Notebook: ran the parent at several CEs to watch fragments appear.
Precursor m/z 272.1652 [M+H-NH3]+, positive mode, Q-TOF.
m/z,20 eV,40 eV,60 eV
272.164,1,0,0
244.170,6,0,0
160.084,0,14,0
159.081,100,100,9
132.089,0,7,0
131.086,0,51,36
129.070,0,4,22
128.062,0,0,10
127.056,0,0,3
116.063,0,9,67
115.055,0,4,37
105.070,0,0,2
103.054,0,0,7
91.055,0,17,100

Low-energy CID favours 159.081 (C11H11O+), whereas high-energy CID favours 91.055 (C7H7+).
{"fragments": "159.081 C11H11O+, 131.086 C10H11+, 129.070 C10H9+, 116.063 C9H8+, 115.055 C9H7+, 91.055 C7H7+", "formula": "C17H24N2O2", "smiles": "c1cc(C)c2c(c1C(=O)NC(C(N)=O)C(C)(C)C)CCC2", "name": "(2S)-3,3-dimethyl-2-[(7-methyl-2,3-dihydro-1H-inden-4-yl)formamido]butanamide"}
